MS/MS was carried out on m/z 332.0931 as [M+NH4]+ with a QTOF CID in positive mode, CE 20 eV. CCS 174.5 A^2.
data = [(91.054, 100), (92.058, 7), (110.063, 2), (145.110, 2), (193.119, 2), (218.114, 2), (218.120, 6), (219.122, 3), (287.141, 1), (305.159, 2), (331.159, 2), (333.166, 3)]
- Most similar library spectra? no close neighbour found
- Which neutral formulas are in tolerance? C15H13F3O2S (+1.4 ppm), C11H16ClFO7 (+7.7 ppm), C15H10F4O3 (+8.5 ppm), C10H20ClN2O3PS (-8.9 ppm); 80 CHNOPSFCl formulas within 10 ppm
- Which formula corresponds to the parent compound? C15H13F3O2S
- Write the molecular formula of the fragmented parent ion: C15H17F3NO2S+
- Class-specific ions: 91.054 = benzyl/tropylium
- Inferred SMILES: O=S(=O)(Cc1ccccc1)Cc1cccc(C(F)(F)F)c1
- Compound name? 1-(phenylmethanesulfonylmethyl)-3-(trifluoromethyl)benzene
